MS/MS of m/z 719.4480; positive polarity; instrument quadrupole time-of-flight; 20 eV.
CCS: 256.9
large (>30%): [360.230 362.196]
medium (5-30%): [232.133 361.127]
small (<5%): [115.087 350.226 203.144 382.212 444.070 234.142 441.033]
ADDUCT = [2M+H]+
FORMULA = C20H29N3O3
FRAGMENTS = 360.230 C20H30N3O3+, 232.133 C14H18NO2+, 115.087 C5H11N2O+
SMILES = COc1ccc(C2(CNC(=O)NC3CC(=O)N(C)C3)CCCCC2)cc1
